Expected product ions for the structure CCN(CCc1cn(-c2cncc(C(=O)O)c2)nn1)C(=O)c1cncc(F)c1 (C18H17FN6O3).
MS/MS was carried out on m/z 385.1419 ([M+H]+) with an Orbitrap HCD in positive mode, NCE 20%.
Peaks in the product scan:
S (> 30 %) at m/z 124.019 [C6H3FNO+]	189.066	244.052.
M (5–30 %) at m/z 112.076	191.098	206.129	209.109	216.113.
